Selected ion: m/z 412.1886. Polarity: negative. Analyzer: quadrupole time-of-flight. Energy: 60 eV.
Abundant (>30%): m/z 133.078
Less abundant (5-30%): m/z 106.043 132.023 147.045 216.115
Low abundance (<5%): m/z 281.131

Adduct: [M+HCOO]-
Candidate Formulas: C21H25N3O3 (+2.2 ppm), C26H25NO (-8.8 ppm), C19H24F3N3O (+8.9 ppm); 48 CHNOPSFCl formulas within 10 ppm
Formula: C21H25N3O3
Fragments: 281.131 C17H17N2O2-; 216.115 C12H14N3O-; 147.045 C9H7O2-; 133.078 C8H9N2-
Smiles: COc1cccc(CC(=O)N2CCc3ccc(NC(=O)CC(C)N)cc32)c1
